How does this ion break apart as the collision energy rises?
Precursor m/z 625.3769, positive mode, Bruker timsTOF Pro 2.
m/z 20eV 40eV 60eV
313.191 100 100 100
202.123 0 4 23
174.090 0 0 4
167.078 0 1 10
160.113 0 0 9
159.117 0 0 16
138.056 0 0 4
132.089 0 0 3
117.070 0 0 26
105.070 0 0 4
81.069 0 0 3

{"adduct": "[2M+H]+", "fragments": "313.191 C19H25N2O2+, 202.123 C13H16NO+, 159.117 C12H15+, 117.070 C9H9+", "formula": "C19H24N2O2", "smiles": "CC(C)c1cc(C(=O)N2CCC(C)(c3ccccc3)CC2)no1"}
